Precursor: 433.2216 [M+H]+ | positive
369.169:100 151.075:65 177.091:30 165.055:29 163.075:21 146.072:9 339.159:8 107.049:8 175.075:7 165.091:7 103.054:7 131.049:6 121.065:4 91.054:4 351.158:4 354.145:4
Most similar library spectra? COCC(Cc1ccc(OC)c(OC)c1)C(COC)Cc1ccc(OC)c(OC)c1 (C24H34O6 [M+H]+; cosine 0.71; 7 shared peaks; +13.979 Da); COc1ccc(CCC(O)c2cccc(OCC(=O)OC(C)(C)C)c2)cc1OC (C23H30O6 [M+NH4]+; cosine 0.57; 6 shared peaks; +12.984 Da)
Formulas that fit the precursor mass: C10H26F6N10O2 (-0.3 ppm), C24H32O7 (-1.1 ppm), C15H34F2N6O2S2 (-2.2 ppm), C19H35F3O5S (-3.3 ppm), C17H38ClFN4OS2 (-3.8 ppm); 65 CHNOPSFCl formulas within 5 ppm
Provide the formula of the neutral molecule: C24H32O7
Diagnostic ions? 107.049 = hydroxybenzyl
Which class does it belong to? Dibenzylbutane lignans
Natural-product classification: Shikimates and Phenylpropanoids > Lignans
Assigned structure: COCC(Cc1ccc(OC)c(OC)c1)C(COC)Cc1cc(OC)c2c(c1)OCO2
Name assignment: Niranthin
Which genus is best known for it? Phyllanthus
Instrument: Orbitrap ID-X
Energy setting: NCE 15/20/60 merged
